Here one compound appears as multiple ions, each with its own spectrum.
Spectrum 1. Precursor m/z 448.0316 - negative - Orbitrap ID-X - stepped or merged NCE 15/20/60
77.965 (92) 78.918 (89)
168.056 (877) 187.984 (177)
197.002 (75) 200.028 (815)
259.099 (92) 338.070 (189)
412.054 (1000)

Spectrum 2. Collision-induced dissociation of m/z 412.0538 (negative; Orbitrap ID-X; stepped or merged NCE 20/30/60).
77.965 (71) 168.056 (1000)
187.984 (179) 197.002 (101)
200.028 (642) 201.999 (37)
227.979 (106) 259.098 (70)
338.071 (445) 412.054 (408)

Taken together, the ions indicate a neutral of 413.0622 from 448.0316 as [M+Cl]-, 413.0611 from 412.0538 as [M-H]-.
Anyone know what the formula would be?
C18H15N5O3S2
Assign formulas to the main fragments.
from the [M+Cl]- precursor, 412.054 C18H14N5O3S2-; 77.965 NO2S-
Write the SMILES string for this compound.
NS(=O)(=O)c1ccc(NC(=O)CSc2nnc3ccc4ccccc4n23)cc1
